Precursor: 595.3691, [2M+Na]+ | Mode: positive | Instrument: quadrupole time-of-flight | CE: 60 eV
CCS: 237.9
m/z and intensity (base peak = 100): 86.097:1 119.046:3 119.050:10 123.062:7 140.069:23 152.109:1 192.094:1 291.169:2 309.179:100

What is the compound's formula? C14H26N2O4
Anyone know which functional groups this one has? alcohol, urea, morpholine
Structure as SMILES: CC1(C)CCC(CNC(=O)N2CCOCC2CO)OC1
